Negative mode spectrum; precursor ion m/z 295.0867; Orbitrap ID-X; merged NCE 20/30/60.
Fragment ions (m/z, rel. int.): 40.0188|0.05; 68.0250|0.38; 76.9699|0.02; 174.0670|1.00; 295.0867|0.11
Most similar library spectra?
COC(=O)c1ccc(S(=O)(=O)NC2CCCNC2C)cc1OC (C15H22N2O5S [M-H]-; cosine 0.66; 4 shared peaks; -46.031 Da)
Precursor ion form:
[M-H]-
Monoisotopic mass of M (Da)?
296.0943
Suggest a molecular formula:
C12H16N4O3S
What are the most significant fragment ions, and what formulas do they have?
174.0670 C9H8N3O-; 68.0250 C2H2N3-; 40.0188 C2H2N-
Please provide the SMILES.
CS(=O)(=O)NCCn1cc(C(O)c2ccccc2)nn1
